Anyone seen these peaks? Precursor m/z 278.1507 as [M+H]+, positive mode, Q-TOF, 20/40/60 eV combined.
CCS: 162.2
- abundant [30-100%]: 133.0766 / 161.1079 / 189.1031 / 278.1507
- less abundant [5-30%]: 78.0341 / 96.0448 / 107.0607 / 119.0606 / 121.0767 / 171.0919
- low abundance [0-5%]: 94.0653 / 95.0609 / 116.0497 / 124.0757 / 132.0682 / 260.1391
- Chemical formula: C14H19N3O3
- What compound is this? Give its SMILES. O=C(O)CCNC(=O)C1CCCN(c2ccccn2)C1
